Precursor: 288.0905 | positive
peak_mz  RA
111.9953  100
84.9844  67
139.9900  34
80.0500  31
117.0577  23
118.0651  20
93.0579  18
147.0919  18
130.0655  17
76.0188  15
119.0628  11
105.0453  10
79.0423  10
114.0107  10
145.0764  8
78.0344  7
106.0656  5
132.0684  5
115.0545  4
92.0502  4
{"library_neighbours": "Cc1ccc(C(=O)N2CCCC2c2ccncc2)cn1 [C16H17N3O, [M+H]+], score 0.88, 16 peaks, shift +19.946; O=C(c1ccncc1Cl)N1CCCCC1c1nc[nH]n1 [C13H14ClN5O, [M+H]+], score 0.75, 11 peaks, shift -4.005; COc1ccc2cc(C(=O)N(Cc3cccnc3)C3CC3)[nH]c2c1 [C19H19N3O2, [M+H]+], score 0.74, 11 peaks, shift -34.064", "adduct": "[M+H]+", "formula": "C15H14ClN3O", "precursor_ion": "C15H15ClN3O+", "fragments": "139.9900 C6H3ClNO+, 111.9953 C5H3ClN+, 80.0500 C5H6N+", "groups": "amide, pyridine, pyrrolidine, aryl chloride", "smiles": "O=C(c1ccncc1Cl)N1CCCC1c1cccnc1", "instrument": "Bruker timsTOF Pro 2", "collision_energy": "60 eV", "ccs": "166.7"}
